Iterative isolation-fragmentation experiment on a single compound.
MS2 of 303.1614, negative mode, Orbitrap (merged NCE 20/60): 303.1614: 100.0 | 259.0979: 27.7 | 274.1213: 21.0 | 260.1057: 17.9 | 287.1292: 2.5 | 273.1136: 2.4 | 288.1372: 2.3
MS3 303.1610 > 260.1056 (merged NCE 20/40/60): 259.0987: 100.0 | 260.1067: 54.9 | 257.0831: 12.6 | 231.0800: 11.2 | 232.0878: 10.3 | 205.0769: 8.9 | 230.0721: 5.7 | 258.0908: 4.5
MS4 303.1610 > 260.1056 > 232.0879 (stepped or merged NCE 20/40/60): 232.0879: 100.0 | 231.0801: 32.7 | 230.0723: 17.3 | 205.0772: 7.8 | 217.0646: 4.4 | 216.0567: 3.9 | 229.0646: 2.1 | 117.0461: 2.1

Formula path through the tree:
C19H19N4- -(C3H7)-> C16H12N4- -(CH2N)-> C15H10N3-
Adduct: [M-H]-
Formula: C19H20N4
Smiles: CCCc1nc2c(C)cc(-c3nc4ccccc4n3C)cc2[nH]1
